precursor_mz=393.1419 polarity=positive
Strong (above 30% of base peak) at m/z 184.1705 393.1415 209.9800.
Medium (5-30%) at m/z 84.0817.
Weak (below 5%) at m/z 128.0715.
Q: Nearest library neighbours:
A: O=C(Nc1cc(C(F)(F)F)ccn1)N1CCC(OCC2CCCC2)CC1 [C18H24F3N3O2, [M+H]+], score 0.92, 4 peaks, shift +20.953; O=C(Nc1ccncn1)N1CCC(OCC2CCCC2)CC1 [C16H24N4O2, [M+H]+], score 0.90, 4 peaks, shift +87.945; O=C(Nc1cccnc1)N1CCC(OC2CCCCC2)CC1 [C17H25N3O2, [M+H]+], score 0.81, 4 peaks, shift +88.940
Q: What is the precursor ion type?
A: [M+H]+
Q: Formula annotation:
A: C18H24N4O2S2
Q: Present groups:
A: urea, piperidine, thiophene
Q: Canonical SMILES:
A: O=C(Nc1nnc(-c2ccsc2)s1)N1CCC(OCC2CCCC2)CC1
Q: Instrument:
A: Bruker timsTOF Pro 2
Q: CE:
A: 20 eV
Q: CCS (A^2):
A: 204.6
